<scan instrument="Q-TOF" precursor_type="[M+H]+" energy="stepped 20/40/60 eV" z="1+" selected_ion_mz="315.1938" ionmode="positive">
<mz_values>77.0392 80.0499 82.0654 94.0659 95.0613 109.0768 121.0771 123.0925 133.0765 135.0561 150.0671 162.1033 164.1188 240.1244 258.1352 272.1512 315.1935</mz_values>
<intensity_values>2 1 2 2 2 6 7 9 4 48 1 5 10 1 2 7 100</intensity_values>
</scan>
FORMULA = C16H22N6O
SMILES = C(=O)(NC1CN(C)CC1c1cncn1C)c1cc2n(n1)CCC2
